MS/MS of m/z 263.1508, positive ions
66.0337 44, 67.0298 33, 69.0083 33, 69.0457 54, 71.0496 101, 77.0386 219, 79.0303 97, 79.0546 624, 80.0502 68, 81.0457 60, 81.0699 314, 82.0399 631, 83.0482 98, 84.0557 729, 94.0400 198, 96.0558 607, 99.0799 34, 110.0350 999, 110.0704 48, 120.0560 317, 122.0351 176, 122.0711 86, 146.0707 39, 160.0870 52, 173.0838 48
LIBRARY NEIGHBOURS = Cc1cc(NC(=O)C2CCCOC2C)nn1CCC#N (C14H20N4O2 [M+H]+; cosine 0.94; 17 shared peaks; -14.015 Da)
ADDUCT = [M+H]+
NEUTRAL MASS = 262.1430
FORMULA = C13H18N4O2
PRECURSOR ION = C13H19N4O2+
GROUPS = amide; nitrile; pyrazole
SMILES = CC1OCCCC1C(=O)Nc1ccn(CCC#N)n1
NAME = N-[1-(2-cyanoethyl)-1H-pyrazol-3-yl]-2-methyloxane-3-carboxamide
INSTRUMENT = Bruker timsTOF Pro 2
COLLISION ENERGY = 60 eV
CCS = 161.5
